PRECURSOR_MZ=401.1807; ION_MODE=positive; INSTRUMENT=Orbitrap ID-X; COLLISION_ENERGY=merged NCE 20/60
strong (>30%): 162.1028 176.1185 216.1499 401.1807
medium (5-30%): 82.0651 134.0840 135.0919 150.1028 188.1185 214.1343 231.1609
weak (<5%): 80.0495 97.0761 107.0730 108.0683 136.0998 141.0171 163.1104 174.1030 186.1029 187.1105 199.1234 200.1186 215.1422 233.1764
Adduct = [M+H]+
Neutral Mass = 400.1733
Candidate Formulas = C21H25FN4OS (+0.3 ppm), C13H27ClF2N8S (-0.4 ppm), C18H26F2N4O2S (-2.6 ppm), C14H27F6N2O2P (+5.0 ppm); 58 CHNOPSFCl formulas within 5 ppm
Formula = C21H25FN4OS
Precursor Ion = C21H26FN4OS+
Smiles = O=C(CSc1ccc(F)cc1)NC1CCN(c2cc3c(nn2)CCCC3)CC1
